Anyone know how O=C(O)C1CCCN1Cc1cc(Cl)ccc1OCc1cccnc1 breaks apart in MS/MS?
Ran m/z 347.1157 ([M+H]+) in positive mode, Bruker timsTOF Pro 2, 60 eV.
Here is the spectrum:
strong (>30%): 92.0502
medium (5-30%): 196.0763 168.0807 167.0735 65.0395
weak (<5%): 201.0347 182.0608 154.0656
